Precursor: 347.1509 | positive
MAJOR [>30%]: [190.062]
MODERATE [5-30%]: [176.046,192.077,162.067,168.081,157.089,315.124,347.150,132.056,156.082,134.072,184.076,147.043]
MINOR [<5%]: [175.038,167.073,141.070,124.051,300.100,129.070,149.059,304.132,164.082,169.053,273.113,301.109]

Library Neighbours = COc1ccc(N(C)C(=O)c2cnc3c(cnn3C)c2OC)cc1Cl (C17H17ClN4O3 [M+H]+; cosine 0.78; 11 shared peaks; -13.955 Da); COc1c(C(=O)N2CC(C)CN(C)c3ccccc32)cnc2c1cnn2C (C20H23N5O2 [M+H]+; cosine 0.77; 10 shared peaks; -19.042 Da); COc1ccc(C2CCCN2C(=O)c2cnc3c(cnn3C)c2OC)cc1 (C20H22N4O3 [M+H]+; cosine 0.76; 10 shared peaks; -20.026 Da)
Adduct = [M+H]+
Candidate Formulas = C15H21F3N4S (-0.8 ppm), C20H18N4O2 (+1.9 ppm), C18H23N2O3P (-2.9 ppm), C10H24F2N6OS2 (+4.4 ppm); 72 CHNOPSFCl formulas within 10 ppm
Formula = C20H18N4O2
Fragments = 192.077 C9H10N3O2+, 190.062 C9H8N3O2+, 176.046 C8H6N3O2+, 168.081 C12H10N+, 162.067 C8H8N3O+
Groups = amide, methoxy, benzene ring, pyridine, pyrazole
Name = 4-methoxy-N,1-dimethyl-N-(naphthalen-1-yl)-1H-pyrazolo[3,4-b]pyridine-5-carboxamide
Smiles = c1(N(C)C(=O)c2cnc3c(cnn3C)c2OC)cccc2ccccc12
Instrument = Bruker timsTOF Pro 2
Collision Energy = 40 eV
Ccs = 178.6
